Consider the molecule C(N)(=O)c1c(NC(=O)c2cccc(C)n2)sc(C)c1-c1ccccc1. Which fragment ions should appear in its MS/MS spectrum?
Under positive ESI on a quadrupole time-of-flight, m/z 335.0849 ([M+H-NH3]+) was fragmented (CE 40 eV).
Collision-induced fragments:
strong (>30%): 92.0502
medium (5-30%): 120.0440 293.0879 335.0865
weak (<5%): 119.0626
Collision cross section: 184.4
